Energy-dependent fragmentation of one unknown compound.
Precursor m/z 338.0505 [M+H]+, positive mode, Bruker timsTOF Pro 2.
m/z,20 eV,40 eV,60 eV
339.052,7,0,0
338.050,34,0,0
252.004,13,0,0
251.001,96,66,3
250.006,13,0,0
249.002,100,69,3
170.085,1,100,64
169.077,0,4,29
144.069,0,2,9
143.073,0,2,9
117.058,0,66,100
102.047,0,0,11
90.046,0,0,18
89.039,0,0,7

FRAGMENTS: 249.002 C11H10BrN2+, 170.085 C11H10N2+, 169.077 C11H9N2+
FORMULA: C14H16BrN3O2
SMILES: COCC(=O)NC(C)c1nc(-c2ccc(Br)cc2)c[nH]1
